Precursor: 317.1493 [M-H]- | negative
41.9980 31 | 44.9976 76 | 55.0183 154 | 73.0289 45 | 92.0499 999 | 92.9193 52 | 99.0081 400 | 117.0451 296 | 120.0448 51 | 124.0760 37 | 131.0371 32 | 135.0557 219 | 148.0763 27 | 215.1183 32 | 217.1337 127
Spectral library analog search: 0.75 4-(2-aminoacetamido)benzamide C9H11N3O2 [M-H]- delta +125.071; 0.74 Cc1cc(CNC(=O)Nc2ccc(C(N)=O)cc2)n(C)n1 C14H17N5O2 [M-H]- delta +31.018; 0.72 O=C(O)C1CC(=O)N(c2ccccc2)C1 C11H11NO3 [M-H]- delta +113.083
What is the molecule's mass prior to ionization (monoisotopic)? 318.1580
Formulas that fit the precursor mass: C7H24Cl2N10 (+1.0 ppm), C11H23N6O3P (-1.1 ppm), C14H26ClF3O2 (-2.4 ppm), C13H18N8O2 (+4.1 ppm), C17H22N2O4 (-4.3 ppm); 18 CHNOPSFCl formulas within 5 ppm
Composition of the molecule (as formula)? C17H22N2O4
Predicted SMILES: O=C(O)CCC(=O)Nc1ccccc1C(=O)N1CCCCCC1
Which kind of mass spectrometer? Orbitrap ID-X
Which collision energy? 60% (normalized)
